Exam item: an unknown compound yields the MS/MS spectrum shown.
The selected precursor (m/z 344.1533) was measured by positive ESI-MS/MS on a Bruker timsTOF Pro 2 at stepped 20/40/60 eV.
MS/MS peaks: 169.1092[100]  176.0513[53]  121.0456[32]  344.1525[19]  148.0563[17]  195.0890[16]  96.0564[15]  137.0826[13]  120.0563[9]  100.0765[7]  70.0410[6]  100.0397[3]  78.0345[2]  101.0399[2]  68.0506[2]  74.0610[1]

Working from [M+H]+: M = 344.1533 - 1.0073 = 343.1460 Da.
Of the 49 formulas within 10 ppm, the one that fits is C17H18FN5O2 (+4.6 ppm, RDBE 11).
Fragment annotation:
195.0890 C8H11N4O2+, loss of C9H8FN
176.0513 C10H7FNO+, loss of C7H12N4O
148.0563 C9H7FN+, loss of C8H12N4O2
137.0826 C6H9N4+, loss of C11H10FNO2
100.0765 C5H10NO+, loss of C12H9FN4O
Portions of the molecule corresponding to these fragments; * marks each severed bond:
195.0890 *C(=O)N1CC(OC)CC1c1ncn[nH]1
176.0513 *C(=O)c1cc2c(C)cc(F)cc2[nH]1
148.0563 *c1cc2c(C)cc(F)cc2[nH]1
137.0826 *C1CC(c2ncn[nH]2)N(*)C1
Conclusion: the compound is COC1CC(c2ncn[nH]2)N(C(=O)c2cc3c(C)cc(F)cc3[nH]2)C1, formula C17H18FN5O2.
